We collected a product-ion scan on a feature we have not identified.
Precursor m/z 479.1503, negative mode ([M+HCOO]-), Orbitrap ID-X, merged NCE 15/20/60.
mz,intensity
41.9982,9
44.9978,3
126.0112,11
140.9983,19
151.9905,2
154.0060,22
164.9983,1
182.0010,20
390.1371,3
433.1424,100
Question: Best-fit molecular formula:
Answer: C21H24ClFN4O3
Question: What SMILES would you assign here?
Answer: CC1CN(Cc2ccc(F)cc2)CCN1C(=O)COc1ccc(Cl)cc1NC(N)=O
